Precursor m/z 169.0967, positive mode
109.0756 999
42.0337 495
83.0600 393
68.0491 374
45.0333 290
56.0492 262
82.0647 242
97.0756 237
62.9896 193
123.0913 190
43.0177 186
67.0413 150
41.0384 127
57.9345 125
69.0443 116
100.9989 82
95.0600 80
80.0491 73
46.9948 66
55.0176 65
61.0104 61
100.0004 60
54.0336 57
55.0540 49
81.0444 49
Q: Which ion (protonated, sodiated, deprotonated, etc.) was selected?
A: [M+H]+
Q: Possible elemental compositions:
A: C8H12N2O2 (-2.7 ppm)
Q: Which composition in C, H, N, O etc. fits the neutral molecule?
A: C8H12N2O2
Q: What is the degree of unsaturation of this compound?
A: 4
Q: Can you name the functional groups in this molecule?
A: carboxylic acid; pyrazole
Q: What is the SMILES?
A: Cn1cc(C(C)CC(=O)O)cn1
Q: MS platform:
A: Orbitrap ID-X
Q: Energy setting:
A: NCE 60%
